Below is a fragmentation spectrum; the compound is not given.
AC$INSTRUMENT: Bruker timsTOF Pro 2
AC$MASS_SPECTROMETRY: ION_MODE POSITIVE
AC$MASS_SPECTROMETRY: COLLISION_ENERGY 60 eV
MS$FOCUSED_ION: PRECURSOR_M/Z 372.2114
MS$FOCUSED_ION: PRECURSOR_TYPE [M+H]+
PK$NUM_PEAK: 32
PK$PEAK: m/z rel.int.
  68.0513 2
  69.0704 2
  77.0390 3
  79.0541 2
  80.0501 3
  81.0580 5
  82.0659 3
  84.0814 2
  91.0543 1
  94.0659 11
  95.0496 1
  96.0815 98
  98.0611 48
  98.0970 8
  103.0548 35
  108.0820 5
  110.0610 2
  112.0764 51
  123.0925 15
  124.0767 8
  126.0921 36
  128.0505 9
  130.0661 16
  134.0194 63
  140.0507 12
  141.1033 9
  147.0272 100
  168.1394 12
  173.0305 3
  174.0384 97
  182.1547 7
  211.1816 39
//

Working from [M+H]+: M = 372.2114 - 1.0073 = 371.2041 Da.
Elemental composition C21H29N3OS (+2.7 ppm, RDBE 9), picked from 48 formulas within 10 ppm.
Product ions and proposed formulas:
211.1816 C12H23N2O+, loss of C9H7NS
174.0384 C10H8NS+, loss of C11H22N2O
126.0921 C7H12NO+, loss of C14H18N2S
123.0925 C7H11N2+, loss of C14H19NOS
112.0764 C6H10NO+, loss of C15H20N2S
98.0611 C5H8NO+, loss of C16H22N2S
96.0815 C6H10N+, loss of C15H20N2OS
Answer: N-(3-methylbutan-2-yl)-1-[(5-phenyl-1,3-thiazol-2-yl)methyl]piperidine-4-carboxamide; C21H29N3OS; CC(C)C(C)NC(=O)C1CCN(Cc2ncc(-c3ccccc3)s2)CC1
